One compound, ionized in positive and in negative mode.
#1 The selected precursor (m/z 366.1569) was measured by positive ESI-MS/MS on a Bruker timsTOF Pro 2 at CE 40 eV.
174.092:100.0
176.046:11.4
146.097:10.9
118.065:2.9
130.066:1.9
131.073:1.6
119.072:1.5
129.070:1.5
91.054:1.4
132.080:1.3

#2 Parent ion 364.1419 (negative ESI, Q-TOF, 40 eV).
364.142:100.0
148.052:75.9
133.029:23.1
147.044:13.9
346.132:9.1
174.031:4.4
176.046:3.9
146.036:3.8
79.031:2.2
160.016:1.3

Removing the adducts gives 365.1496 from 366.1569 as [M+H]+, 365.1492 from 364.1419 as [M-H]-.
Formula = C19H19N5O3
Fragments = from the [M+H]+ precursor, 176.046 C8H6N3O2+; 174.092 C11H12NO+; 146.097 C10H12N+
Smiles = Cn1ncc2c(O)c(C(=O)NCc3cccc(N4CCCC4=O)c3)cnc21
